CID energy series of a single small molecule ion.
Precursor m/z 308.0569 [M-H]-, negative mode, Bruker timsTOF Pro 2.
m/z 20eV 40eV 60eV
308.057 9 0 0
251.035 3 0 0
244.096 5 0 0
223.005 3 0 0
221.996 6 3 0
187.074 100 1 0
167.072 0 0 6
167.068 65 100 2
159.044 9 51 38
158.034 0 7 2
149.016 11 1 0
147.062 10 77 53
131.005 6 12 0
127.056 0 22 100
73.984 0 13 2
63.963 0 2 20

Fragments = 159.044 C8H6F3-, 149.016 C4H7NO3S-, 131.005 C4H5NO2S-, 73.984 C2H2OS-, 63.963 O2S-
Formula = C12H14F3NO3S
Smiles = CNC(=O)C(C)S(=O)(=O)Cc1cccc(C(F)(F)F)c1
